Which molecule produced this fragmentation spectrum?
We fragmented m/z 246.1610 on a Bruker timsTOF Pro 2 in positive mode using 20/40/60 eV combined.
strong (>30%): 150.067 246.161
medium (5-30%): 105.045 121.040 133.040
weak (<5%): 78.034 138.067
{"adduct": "[M+H]+", "neutral_mass": "245.1528", "formula": "C14H19N3O", "rdbe": "7", "smiles": "NC(=O)c1ccnc(N2CCC3CCCCC32)c1"}
